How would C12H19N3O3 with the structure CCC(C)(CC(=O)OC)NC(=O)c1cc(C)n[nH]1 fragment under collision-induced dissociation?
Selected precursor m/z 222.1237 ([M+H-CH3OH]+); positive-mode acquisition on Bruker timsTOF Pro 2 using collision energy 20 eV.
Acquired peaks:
222.1242 2
180.1128 52
126.0665 68
109.0399 83
97.0651 100
72.0807 14
69.0703 4
Ion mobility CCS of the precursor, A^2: 148.0
